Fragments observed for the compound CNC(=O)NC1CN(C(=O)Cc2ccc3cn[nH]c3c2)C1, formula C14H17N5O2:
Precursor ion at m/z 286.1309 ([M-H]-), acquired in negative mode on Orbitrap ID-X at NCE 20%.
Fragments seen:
286.1307(0.069)
255.0883(1.000)
229.1091(0.033)
163.0509(0.123)
157.0403(0.046)
131.0610(0.459)
41.9981(0.065)
